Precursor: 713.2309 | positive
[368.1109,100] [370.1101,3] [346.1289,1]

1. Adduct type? [2M+Na]+
2. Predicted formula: C16H21F2NO3S
3. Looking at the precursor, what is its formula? C32H42F4N2NaO6S2+
4. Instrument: Bruker timsTOF Pro 2
5. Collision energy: 20 eV
6. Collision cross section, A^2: 236.6
